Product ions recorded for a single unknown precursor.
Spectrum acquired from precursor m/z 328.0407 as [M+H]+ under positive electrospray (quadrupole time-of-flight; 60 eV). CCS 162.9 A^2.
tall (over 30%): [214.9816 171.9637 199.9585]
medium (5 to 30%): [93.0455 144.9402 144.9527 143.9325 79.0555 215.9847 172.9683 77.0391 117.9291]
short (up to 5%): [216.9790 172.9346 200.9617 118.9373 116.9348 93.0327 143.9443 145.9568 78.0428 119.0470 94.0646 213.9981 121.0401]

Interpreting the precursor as [M+H]+ gives M = 328.0407 - 1.0073, i.e. 327.0334 Da.
The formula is C11H14BrN5O2 (+1.0 ppm, RDBE 7).
Top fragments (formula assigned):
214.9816 C7H8BrN2O+, loss of C4H7N3O
172.9346 C4H2BrN2O+, loss of C7H13N3O
171.9637 C5H5BrN2+, loss of C6H10N3O2
144.9402 C3H2BrN2+, loss of C8H13N3O2
143.9325 C3HBrN2+, loss of C8H14N3O2
Fragment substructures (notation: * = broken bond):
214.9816 *C(=O)c1[nH]nc(C(C)C)c1Br
172.9346 *C(=O)c1[nH]nc(*)c1Br
144.9402 *c1n[nH]c(*)c1Br
143.9325 *c1n[nH]c(*)c1Br
Answer: C11H14BrN5O2, CC(C)c1n[nH]c(C(=O)NC(C)c2ncon2)c1Br
